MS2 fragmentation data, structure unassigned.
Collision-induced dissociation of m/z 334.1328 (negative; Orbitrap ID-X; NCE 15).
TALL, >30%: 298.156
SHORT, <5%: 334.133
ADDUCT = [M+Cl]-
NEUTRAL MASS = 299.1634
PRECURSOR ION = C17H21ClN3O2-
FRAGMENTS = 298.156 C17H20N3O2-
NEUTRAL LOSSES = ClH (hydrogen chloride) to 298.156
FORMULA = C17H21N3O2
RDBE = 9
GROUPS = amide; benzene ring; pyrazole
SMILES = c1cnn(Cc2cccc(C)c2)c1NC(=O)C1CCOCC1
